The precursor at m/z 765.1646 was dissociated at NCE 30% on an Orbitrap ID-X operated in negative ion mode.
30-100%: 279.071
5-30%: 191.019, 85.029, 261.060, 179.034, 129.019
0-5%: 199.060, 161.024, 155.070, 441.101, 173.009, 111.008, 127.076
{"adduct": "[M-H]-", "neutral_mass": "766.1745", "formula": "C37H34O18", "precursor_ion": "C37H33O18-", "class": "Hexacarboxylic acids and derivatives", "smiles": "OC(=O)C(OC(=O)C(C)C)C(OC(=O)C=Cc1ccc(O)c(O)c1)C(OC(=O)C=Cc1ccc(O)c(O)c1)C(OC(=O)C=Cc1ccc(O)c(O)c1)C(=O)O"}
